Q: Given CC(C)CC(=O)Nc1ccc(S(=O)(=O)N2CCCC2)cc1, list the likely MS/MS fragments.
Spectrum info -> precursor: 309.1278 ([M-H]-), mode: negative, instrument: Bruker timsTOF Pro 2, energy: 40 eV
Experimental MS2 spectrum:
91.0428 [36] C6H5N-
118.0302 [115] C7H4NO-
134.0249 [50]
155.0042 [30] C6H5NO2S-
175.1004 [999] C11H13NO-
191.0958 [70]
309.1288 [38] C15H21N2O3S-
Ion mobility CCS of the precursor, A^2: 178.3
